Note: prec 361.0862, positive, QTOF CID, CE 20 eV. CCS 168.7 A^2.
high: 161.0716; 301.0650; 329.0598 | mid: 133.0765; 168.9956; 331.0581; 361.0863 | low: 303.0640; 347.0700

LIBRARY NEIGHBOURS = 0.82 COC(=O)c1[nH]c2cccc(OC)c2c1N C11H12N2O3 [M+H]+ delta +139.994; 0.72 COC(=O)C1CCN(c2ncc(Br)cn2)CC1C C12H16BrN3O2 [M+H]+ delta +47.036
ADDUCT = [M+H]+
NEUTRAL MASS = 360.0780
FORMULA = C17H16N2O5S
FRAGMENTS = 329.0598 C16H13N2O4S+; 301.0650 C15H13N2O3S+; 161.0716 C9H9N2O+
NEUTRAL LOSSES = CH4O (methanol) to 329.0598
SMILES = COC(=O)c1cccc(S(=O)(=O)N2CC(=O)N(C)c3ccccc32)c1
